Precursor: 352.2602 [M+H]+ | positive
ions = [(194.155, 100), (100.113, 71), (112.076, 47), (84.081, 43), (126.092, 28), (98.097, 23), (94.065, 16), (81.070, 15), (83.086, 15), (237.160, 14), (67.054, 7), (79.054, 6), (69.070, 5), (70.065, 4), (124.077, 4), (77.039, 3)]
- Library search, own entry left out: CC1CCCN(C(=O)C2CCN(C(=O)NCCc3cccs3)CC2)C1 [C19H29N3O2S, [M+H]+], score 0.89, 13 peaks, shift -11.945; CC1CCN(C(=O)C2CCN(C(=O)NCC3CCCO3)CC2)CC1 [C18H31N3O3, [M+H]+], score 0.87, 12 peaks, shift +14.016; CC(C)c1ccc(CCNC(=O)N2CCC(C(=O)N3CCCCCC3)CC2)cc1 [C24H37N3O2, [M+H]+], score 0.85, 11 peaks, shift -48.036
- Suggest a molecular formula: C19H33N3O3
- Main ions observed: 194.155 C12H20NO+; 126.092 C7H12NO+; 112.076 C6H10NO+; 100.113 C6H14N+; 98.097 C6H12N+; 94.065 C6H8N+; 84.081 C5H10N+; 81.070 C6H9+
- SMILES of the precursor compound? O=C(NC1CCC(O)CC1)N1CCC(C(=O)N2CCCCCC2)CC1
- MS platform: Bruker timsTOF Pro 2
- Energy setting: 60 eV
- Collision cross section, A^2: 191.0
